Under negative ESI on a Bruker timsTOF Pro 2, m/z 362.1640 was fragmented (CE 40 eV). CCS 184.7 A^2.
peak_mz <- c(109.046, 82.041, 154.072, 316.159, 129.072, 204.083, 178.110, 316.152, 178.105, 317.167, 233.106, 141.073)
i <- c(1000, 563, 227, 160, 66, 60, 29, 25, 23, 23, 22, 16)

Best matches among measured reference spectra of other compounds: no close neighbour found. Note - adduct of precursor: [M+HCOO]-. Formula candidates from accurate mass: C18H24ClN3 (-0.2 ppm), C16H20FN5O (+1.9 ppm), C15H24FNO5 (+6.1 ppm), C11H23N7O2S (+7.6 ppm); 24 CHNOPSFCl formulas within 10 ppm. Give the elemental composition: C16H20FN5O. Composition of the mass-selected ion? C17H21FN5O3-. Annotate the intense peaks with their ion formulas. 316.159 C16H19FN5O-; 204.083 C12H11FNO-; 154.072 C5H8N5O-; 109.046 C7H6F-; 82.041 C3H4N3-. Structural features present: urea, benzene ring, aryl fluoride. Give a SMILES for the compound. CC1CCc2c(F)cccc2C1NC(=O)NCc1ncnn1C.
